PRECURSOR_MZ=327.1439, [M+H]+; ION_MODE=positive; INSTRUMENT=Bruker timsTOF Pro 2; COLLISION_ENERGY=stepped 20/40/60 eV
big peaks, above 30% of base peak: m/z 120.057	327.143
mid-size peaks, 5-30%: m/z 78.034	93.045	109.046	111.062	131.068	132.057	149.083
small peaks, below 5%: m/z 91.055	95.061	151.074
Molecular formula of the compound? C15H17F3N4O
What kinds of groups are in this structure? amide, pyridine, trifluoromethyl
Report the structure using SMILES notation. C(=O)(NCc1nnc2ccccn12)C1CCCCC1C(F)(F)F
